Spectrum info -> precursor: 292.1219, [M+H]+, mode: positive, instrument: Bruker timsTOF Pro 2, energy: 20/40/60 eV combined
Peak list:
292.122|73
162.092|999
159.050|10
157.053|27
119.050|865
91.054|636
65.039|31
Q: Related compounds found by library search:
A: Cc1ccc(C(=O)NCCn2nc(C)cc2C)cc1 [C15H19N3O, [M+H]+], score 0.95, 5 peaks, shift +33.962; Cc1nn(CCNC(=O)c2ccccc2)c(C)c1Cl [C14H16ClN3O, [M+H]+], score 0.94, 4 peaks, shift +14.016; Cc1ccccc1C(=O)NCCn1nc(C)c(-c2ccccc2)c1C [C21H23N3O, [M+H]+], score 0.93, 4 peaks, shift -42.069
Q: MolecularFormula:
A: C15H18ClN3O
Q: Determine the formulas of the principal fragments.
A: 162.092 C10H12NO+; 119.050 C8H7O+; 91.054 C7H7+
Q: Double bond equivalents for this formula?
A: 8
Q: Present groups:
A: amide, benzene ring, pyrazole, aryl chloride
Q: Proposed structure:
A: Cc1ccc(C(=O)NCCn2nc(C)c(Cl)c2C)cc1
